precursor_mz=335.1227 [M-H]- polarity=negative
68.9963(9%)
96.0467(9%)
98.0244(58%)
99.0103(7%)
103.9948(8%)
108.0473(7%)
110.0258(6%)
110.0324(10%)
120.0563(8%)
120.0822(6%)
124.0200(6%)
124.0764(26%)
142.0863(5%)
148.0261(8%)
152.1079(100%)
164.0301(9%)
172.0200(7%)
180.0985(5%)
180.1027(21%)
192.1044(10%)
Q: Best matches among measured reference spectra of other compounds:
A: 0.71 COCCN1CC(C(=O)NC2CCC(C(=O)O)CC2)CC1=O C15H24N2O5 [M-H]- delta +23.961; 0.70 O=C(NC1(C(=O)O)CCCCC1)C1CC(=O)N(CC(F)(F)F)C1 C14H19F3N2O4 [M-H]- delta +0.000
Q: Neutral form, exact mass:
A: 336.1297
Q: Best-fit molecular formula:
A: C14H19F3N2O4
Q: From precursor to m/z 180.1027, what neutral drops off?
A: C4H4F3NO2
Q: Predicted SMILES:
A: C1(C(=O)O)CCC(NC(=O)C2CC(=O)N(CC(F)(F)F)C2)CC1
Q: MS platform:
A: Bruker timsTOF Pro 2
Q: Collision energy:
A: 60 eV
Q: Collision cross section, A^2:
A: 183.4
